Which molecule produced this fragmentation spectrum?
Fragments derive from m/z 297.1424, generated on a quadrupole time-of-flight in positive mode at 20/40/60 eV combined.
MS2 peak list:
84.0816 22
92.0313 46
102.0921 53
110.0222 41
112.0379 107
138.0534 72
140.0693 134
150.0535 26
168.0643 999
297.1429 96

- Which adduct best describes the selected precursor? [M+H]+
- Elemental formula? C12H19F3N2O3
- Structure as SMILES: CC1(O)CCN(C(=O)C2COCCN2CC(F)(F)F)C1
